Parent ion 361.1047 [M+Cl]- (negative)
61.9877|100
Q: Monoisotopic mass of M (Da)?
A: 326.1354
Q: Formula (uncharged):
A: C15H17F3N4O
Q: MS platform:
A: Orbitrap ID-X
Q: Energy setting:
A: 20% (normalized)
